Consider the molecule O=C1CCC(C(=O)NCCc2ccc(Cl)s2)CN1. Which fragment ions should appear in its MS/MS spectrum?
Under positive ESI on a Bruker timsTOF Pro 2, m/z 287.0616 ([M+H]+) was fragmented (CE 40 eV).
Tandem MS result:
194.0638 / 0.05
176.0532 / 0.05
144.9877 / 1.00
126.0375 / 0.18
114.0548 / 0.04
110.0189 / 0.27
109.0109 / 0.22
98.0600 / 0.37
97.0105 / 0.06
86.0603 / 0.06
70.0653 / 0.14
